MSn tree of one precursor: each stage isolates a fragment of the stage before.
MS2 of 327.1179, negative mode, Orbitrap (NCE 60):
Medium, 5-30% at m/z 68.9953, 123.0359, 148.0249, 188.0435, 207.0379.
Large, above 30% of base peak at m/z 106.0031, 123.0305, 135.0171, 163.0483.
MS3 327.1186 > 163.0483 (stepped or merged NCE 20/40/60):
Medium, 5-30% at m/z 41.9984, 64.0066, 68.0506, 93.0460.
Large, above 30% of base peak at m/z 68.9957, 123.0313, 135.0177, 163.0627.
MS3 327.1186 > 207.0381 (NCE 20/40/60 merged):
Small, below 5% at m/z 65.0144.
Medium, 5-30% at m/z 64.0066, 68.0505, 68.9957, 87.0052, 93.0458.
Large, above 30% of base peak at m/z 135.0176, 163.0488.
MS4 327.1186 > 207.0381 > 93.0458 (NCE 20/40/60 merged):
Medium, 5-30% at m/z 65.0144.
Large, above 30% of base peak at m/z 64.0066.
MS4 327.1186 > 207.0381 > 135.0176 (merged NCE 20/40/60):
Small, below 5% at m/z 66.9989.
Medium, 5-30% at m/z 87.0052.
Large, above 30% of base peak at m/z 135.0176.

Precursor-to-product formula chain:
C13H14F3N6O- -(C7H8N4O)-> C6H6F3N2-
{"adduct": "[M-H]-", "formula": "C13H15F3N6O", "smiles": "CCn1cc(C(=O)Nc2nnc(C)n2C2CC2)c(C(F)(F)F)n1"}
